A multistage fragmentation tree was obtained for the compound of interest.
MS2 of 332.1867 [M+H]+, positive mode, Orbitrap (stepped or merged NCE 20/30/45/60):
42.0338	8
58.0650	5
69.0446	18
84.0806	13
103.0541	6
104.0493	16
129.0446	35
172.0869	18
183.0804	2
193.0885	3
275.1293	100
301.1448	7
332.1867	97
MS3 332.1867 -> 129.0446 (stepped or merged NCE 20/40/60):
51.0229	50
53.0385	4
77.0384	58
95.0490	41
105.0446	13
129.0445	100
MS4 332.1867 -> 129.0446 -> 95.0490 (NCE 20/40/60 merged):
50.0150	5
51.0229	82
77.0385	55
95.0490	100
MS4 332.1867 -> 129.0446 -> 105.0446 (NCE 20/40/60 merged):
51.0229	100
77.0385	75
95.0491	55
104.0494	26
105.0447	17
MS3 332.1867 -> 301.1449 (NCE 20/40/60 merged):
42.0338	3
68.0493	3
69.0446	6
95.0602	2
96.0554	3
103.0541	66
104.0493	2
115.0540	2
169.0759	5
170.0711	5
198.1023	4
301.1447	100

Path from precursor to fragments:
C20H22N5+ -(CH5N)-> C19H17N4+
What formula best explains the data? C20H21N5. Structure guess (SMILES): CN1CCN(c2nnc(-c3ccccc3)c(-c3ccccc3)n2)CC1.
